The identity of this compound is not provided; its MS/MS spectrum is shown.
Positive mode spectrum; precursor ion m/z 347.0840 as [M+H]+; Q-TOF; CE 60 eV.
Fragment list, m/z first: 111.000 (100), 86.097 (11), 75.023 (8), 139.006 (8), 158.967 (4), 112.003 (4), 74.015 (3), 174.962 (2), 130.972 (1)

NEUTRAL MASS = 346.0754
PRECURSOR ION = C14H20ClN2O4S+
FRAGMENTS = 158.967 C6H4ClOS+; 111.000 C6H4Cl+; 86.097 C5H12N+; 75.023 C6H3+; 74.015 C6H2+
FORMULA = C14H19ClN2O4S
RDBE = 6
GROUPS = amide, alcohol, sulfonamide, benzene ring, aryl chloride
SMILES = CC1(C)CC1NC(=O)C(CO)NS(=O)(=O)c1ccc(Cl)cc1
